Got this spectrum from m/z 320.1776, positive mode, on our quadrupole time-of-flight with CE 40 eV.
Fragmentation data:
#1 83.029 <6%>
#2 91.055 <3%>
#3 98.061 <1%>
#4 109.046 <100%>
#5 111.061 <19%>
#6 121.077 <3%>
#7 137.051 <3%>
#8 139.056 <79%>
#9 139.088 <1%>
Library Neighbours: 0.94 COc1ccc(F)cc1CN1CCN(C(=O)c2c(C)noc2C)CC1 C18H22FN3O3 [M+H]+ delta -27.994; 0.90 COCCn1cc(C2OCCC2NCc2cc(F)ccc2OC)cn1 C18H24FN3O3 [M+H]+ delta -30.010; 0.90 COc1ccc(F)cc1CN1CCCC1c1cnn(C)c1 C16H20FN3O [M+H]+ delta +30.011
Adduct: [M+H]+
Neutral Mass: 319.1696
Formula: C17H22FN3O2
Precursor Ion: C17H23FN3O2+
Smiles: C1COC(Cn2cc(C)cn2)CN1Cc1cc(F)ccc1OC
